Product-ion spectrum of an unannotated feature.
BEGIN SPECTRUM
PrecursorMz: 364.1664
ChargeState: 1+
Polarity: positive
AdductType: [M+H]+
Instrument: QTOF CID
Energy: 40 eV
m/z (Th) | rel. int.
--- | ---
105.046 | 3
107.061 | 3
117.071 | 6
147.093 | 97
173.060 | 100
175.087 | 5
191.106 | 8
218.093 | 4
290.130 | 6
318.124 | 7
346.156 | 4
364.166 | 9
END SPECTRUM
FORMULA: C21H21N3O3
SMILES: Cc1cc2cc(C(=O)NC3CCCN(c4cccnc4)C3=O)oc2cc1C
